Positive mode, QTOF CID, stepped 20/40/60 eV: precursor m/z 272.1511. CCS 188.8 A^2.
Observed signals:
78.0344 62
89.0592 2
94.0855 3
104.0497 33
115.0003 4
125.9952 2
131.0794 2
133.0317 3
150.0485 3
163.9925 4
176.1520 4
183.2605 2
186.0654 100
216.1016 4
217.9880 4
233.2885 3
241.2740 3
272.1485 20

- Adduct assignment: [M+H]+
- Provide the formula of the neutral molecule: C14H17N5O
- Predicted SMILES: Cc1cc(C(=O)N2CCC(N)C2)ccc1-n1cncn1
